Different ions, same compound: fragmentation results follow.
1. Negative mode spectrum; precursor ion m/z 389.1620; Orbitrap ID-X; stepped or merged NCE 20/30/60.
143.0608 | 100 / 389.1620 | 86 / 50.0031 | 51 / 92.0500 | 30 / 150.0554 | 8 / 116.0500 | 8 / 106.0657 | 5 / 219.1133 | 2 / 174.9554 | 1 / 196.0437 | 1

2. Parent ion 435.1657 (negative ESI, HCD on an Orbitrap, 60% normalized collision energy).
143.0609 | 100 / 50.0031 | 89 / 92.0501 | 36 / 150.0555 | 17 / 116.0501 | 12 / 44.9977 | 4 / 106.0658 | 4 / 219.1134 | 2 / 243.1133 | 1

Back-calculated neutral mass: 390.1693 from 389.1620 as [M-H]-, 390.1675 from 435.1657 as [M+HCOO]-.
{"formula": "C22H22N4O3", "fragments": "from the [M-H]- precursor, 143.0608 C9H7N2-, 116.0500 C8H6N-, 106.0657 C7H8N-, 50.0031 C3N-", "smiles": "Cc1c(NC(=O)c2cnn(-c3ccccc3)c2)cccc1C(=O)N1CCOCC1"}
